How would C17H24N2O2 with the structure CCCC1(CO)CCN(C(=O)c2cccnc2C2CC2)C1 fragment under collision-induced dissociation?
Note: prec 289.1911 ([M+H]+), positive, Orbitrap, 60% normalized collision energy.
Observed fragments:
strong (>30%): 118.0648 [C8H8N+] 146.0598 [C9H8NO+] 91.0540 [C7H7+] 117.0569 [C8H7N+]
medium (5-30%): 120.0808 [C8H10N+]
